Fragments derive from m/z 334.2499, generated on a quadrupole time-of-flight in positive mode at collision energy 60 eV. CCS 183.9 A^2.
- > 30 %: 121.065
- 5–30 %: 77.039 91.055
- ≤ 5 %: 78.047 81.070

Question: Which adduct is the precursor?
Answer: [M+H]+
Question: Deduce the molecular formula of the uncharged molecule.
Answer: C19H31N3O2
Question: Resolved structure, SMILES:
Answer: COc1ccc(CN(C)C(=O)NC2CC(C)(C)NC(C)(C)C2)cc1
